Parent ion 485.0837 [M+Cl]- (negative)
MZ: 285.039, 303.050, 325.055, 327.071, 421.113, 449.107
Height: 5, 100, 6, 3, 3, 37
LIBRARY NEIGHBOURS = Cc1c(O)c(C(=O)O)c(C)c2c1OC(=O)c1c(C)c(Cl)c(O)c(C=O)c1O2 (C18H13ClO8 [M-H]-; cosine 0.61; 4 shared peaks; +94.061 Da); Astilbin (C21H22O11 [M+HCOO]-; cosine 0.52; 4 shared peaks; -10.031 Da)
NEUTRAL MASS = 450.1162
FORMULA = C21H22O11
FRAGMENTS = 449.107 C21H21O11-; 327.071 C14H15O9-
NEUTRAL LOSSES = ClH (hydrogen chloride) to 449.107
NP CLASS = Shikimates and Phenylpropanoids; Flavonoids; Dihydroflavonols
NAME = Taxifolin 7-O-rhamnoside
SMILES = CC1OC(Oc2cc(O)c3c(c2)OC(c2ccc(O)c(O)c2)C(O)C3=O)C(O)C(O)C1O
REPORTED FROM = Hypericum japonicum
INSTRUMENT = Orbitrap ID-X
COLLISION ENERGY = 20% (normalized)
